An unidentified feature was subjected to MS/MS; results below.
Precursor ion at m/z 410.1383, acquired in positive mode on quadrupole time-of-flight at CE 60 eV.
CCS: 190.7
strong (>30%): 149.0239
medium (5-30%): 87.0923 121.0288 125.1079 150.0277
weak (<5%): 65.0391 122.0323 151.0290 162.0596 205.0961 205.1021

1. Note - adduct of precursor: [M+H]+
2. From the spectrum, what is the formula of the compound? C18H23N3O6S
3. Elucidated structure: O=C(NCC(=O)N1CCN(C2CCS(=O)(=O)C2)CC1)c1ccc2c(c1)OCO2
4. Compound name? N-{2-[4-(1,1-dioxo-1lambda6-thiolan-3-yl)piperazin-1-yl]-2-oxoethyl}-1,3-dioxaindane-5-carboxamide
